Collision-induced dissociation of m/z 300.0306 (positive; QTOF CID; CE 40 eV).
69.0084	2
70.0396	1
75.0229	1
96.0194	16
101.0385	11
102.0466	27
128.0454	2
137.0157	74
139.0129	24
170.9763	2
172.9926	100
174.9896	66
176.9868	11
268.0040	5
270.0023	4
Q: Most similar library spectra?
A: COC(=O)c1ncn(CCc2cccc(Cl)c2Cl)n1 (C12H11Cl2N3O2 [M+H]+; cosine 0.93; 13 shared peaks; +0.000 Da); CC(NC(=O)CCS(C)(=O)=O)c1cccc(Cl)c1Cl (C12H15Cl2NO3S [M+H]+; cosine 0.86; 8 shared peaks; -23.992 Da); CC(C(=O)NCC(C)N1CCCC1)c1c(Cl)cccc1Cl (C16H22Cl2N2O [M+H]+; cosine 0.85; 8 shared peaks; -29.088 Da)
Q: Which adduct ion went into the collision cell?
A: [M+H]+
Q: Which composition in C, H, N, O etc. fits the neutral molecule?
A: C12H11Cl2N3O2
Q: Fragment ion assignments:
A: 172.9926 C8H7Cl2+, 137.0157 C8H6Cl+, 102.0466 C8H6+, 101.0385 C8H5+, 96.0194 C3H2N3O+
Q: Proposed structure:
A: COC(=O)c1ncn(CCc2cc(Cl)cc(Cl)c2)n1
